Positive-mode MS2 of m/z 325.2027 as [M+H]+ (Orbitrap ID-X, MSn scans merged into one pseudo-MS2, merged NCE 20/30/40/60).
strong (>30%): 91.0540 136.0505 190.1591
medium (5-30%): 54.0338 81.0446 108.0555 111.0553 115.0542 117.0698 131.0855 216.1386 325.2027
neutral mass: 324.1950
candidate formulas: C16H33FOS2 (-0.8 ppm), C19H24N4O (+1.3 ppm), C15H29FO6 (+1.9 ppm), C16H25FN4O2 (-2.3 ppm); 11 CHNOPSFCl formulas within 5 ppm
formula: C19H24N4O
smiles: Cc1nnccc1NC(=O)N1CCC(CCc2ccccc2)CC1
